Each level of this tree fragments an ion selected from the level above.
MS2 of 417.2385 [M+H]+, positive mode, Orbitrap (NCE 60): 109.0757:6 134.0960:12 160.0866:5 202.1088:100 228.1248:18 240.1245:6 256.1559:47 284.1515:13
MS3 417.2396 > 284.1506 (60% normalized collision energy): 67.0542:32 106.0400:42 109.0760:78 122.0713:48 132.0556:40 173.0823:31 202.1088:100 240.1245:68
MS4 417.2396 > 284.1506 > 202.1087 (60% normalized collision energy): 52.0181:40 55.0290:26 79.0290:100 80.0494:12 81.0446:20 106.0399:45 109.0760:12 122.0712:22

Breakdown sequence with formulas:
C24H29N6O+ -(C9H11N)-> C15H18N5O+ -(C5H6O)-> C10H12N5+
- What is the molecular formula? C24H28N6O
- Proposed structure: Cc1cc(C)n(-c2ccnc(N3CCC(C(=O)N4CCc5ccccc5C4)CC3)n2)n1
- What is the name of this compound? 2-{1-[4-(3,5-DIMETHYL-1H-PYRAZOL-1-YL)PYRIMIDIN-2-YL]PIPERIDINE-4-CARBONYL}-1,2,3,4-TETRAHYDROISOQUINOLINE
